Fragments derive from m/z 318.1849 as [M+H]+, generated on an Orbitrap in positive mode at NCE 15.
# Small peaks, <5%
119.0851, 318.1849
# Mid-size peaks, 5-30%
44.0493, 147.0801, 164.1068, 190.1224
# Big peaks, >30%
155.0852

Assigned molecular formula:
C22H23NO
SMILES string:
Cc1cccc(CCC(=O)NC(C)c2cccc3ccccc23)c1
